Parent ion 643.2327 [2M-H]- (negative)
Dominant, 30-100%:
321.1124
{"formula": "C15H19ClN4O2", "fragments": "321.1124 C15H18ClN4O2-", "smiles": "CC(C)c1ccc(C(=O)NCCCc2nc(=O)[nH][nH]2)cc1Cl", "name": "3-chloro-N-[3-(5-oxo-2,5-dihydro-1H-1,2,4-triazol-3-yl)propyl]-4-(propan-2-yl)benzamide", "instrument": "Bruker timsTOF Pro 2", "collision_energy": "stepped 20/40/60 eV", "ccs": "241.6"}
